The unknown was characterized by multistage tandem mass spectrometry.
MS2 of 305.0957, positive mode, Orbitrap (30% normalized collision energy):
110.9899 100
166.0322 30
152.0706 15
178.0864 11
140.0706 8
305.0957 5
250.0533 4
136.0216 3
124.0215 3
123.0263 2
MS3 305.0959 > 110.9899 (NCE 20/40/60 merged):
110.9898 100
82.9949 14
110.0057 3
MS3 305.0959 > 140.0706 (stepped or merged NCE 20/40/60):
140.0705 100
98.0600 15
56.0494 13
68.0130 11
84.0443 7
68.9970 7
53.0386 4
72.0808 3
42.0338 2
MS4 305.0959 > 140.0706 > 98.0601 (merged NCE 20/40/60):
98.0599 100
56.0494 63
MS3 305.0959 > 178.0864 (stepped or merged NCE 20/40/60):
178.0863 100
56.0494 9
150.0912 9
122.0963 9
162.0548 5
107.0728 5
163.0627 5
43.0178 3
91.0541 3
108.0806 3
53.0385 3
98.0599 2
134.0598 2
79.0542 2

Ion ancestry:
C15H17N2O3S+ -(C10H14N2O2)-> C5H3OS+
C15H17N2O3S+ -(C8H7NOS)-> C7H10NO2+ -(C2H2O)-> C5H8NO+
C15H17N2O3S+ -(C5H5NOS)-> C10H12NO2+
Q: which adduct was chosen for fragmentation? [M+H]+. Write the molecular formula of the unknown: C15H16N2O3S. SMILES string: Cc1cc(OC2CN(C(=O)c3cccs3)C2)cc(=O)n1C.
